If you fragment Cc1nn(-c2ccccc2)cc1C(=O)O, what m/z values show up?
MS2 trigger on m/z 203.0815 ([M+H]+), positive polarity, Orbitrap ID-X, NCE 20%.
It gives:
DOMINANT [> 30 %]: 203.081 [C11H11N2O2+]
INTERMEDIATE [5–30 %]: 159.092 [C10H11N2+], 185.071 [C11H9N2O+]
